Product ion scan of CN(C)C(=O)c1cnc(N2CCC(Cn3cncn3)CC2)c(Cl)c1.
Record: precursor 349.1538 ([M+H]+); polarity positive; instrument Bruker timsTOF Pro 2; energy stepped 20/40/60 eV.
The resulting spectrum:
# LARGE
304.097 [C14H15ClN5O+] / 280.121 [C14H19ClN3O+]
# MEDIUM
212.059 [C9H11ClN3O+] / 349.154 [C16H22ClN6O+] / 167.001 [C7H4ClN2O+] / 226.074 [C10H13ClN3O+] / 96.081 [C6H10N+] / 169.017 [C7H6ClN2O+]
# SMALL
111.995 [C5H3ClN+] / 235.063 [C12H12ClN2O+] / 183.033 [C8H8ClN2O+] / 252.090 [C12H15ClN3O+] / 79.055 [C6H7+] / 139.990 [C6H3ClNO+] / 207.033 [C10H8ClN2O+]
Collision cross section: 173.8
